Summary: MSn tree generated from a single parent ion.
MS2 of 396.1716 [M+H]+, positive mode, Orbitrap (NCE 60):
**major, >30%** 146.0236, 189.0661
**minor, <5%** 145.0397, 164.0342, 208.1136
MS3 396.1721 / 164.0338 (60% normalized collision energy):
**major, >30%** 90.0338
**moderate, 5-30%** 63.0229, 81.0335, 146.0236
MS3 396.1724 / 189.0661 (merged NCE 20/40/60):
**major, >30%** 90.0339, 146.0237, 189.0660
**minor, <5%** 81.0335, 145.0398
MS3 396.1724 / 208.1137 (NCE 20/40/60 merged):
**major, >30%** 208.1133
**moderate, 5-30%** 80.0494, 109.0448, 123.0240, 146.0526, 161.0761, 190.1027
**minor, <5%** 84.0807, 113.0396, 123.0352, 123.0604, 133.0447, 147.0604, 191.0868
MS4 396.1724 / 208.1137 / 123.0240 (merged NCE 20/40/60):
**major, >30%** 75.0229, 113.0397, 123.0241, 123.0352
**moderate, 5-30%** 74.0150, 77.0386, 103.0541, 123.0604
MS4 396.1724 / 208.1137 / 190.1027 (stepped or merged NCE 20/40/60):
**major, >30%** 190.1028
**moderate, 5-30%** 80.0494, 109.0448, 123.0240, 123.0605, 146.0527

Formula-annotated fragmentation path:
C22H23FN3O3+, minus C12H14FNO gives C10H9N2O2+
C22H23FN3O3+, minus C10H8N2O2 gives C12H15FNO+, minus C5H11N gives C7H4FO+
C22H23FN3O3+, minus C10H8N2O2 gives C12H15FNO+, minus H2O gives C12H13FN+
Formula	C22H22FN3O3
Smiles	c1cc(C(=O)C2CCN(CCn3c(=O)[nH]c4ccccc4c3=O)CC2)ccc1F
Name	Ketanserin
